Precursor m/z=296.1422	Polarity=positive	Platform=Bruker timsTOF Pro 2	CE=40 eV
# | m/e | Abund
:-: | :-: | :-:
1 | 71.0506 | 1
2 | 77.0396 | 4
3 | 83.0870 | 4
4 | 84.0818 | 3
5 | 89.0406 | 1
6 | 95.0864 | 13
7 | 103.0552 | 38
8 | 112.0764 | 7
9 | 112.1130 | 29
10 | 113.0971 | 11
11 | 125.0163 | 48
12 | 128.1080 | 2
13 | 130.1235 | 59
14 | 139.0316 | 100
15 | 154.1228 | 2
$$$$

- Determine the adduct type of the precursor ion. [M+H]+
- Neutral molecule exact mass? 295.1339
- Parent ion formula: C16H23ClNO2+
- Fragmentation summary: 139.0316 C8H8Cl+; 130.1235 C7H16NO+; 125.0163 C7H6Cl+; 112.1130 C7H14N+; 103.0552 C8H7+
- m/z 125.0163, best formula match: C7H6Cl+
- Interpret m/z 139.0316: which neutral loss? C8H15NO2
- Do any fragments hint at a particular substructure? 125.0163 = chlorobenzyl; 77.0396 = phenyl
- Give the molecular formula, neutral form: C16H22ClNO2
- Name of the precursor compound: 3-(3-chlorophenyl)-1-[3-(3-hydroxypropyl)pyrrolidin-1-yl]propan-1-one
- What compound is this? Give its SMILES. O=C(CCc1cccc(Cl)c1)N1CCC(CCCO)C1
